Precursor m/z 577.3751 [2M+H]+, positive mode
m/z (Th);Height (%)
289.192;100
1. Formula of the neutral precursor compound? C17H24N2O2
2. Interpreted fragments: 289.192 C17H25N2O2+
3. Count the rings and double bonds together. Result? 7
4. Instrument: Bruker timsTOF Pro 2
5. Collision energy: 20 eV
6. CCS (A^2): 246.8
